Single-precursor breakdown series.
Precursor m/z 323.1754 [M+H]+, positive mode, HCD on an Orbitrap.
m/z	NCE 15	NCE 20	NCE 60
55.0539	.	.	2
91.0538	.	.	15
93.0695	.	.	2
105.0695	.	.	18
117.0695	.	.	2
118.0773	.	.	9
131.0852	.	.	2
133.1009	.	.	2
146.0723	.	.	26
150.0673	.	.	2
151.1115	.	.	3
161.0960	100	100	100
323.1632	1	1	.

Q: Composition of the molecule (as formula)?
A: C20H22N2O2
Q: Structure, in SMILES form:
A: c1cc(C(=O)n2c(C)c(C)c(C)c(C#N)c2=O)ccc1C(C)(C)C
Q: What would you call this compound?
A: 1-(4-tert-butylbenzoyl)-4,5,6-trimethyl-2-oxo-1,2-dihydro-3-pyridinecarbonitrile
